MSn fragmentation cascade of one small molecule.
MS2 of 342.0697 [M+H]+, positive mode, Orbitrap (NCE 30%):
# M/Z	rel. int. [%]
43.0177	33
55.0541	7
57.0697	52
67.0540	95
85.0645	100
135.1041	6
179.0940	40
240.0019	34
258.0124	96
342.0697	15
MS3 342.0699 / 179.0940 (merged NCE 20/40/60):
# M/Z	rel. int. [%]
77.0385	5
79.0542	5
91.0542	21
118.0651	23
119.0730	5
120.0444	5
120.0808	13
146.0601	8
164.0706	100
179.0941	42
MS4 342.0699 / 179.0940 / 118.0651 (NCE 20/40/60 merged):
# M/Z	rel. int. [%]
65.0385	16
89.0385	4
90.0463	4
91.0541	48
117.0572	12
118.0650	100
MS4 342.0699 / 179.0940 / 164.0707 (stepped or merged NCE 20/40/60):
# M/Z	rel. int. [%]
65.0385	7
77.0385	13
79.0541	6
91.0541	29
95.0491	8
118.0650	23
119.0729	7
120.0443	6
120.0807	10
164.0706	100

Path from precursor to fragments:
C15H21BrNO3+, minus C5H8BrO gives C10H13NO2+, minus CH3 gives C9H10NO2+
FORMULA	C15H20BrNO3
SMILES	CCN(c1cc(Br)cc(C(=O)O)c1C)C1CCOCC1
